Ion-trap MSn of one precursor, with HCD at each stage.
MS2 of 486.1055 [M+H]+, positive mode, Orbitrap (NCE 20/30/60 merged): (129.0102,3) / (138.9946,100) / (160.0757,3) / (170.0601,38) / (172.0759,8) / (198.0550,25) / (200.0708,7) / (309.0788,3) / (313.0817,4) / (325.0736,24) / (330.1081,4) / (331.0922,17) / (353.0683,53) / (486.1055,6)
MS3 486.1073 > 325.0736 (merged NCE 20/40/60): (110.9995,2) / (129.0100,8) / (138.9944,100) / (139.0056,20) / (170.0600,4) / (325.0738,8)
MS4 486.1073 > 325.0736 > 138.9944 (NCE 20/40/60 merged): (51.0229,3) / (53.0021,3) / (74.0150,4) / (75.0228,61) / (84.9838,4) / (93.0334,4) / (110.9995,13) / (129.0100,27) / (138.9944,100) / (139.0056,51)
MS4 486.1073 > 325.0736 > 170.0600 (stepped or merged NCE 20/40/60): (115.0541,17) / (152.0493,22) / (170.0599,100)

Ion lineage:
C23H21ClN3O7+ -(C5H7NO5)-> C18H14ClN2O2+ -(C11H10N2O)-> C7H4ClO+
C23H21ClN3O7+ -(C5H7NO5)-> C18H14ClN2O2+ -(C7H6ClNO)-> C11H8NO+
{"formula": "C23H20ClN3O7", "smiles": "C(=O)(NC(CC(=O)O)C(=O)O)C(Cc1cc(=O)[nH]c2ccccc12)NC(=O)c1ccc(Cl)cc1"}
